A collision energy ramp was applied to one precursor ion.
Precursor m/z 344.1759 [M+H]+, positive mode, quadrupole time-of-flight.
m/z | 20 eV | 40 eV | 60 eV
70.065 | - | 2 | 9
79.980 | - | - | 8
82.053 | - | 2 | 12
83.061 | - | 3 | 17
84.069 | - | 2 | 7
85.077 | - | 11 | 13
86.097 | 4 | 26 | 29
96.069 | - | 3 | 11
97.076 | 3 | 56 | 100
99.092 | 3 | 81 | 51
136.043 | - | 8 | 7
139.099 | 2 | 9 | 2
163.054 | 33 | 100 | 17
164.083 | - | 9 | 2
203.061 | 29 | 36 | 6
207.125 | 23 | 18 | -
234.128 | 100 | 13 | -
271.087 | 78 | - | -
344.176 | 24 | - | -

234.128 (C9H20N3O2S+) is most intense at low collision energy but is overtaken by 97.076 (C5H9N2+) at high collision energy.
- Which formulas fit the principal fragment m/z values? 271.087 C10H15N4O3S+; 234.128 C9H20N3O2S+; 207.125 C10H15N4O+; 99.092 C5H11N2+; 97.076 C5H9N2+; 96.069 C5H8N2+; 86.097 C5H12N+; 85.077 C4H9N2+
- Determine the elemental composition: C14H25N5O3S
- Enter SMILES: CCN(CC)S(=O)(=O)N1CCN(Cc2noc(C3CC3)n2)CC1
- State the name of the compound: 4-[(5-cyclopropyl-1,2,4-oxadiazol-3-yl)methyl]-N,N-diethylpiperazine-1-sulfonamide
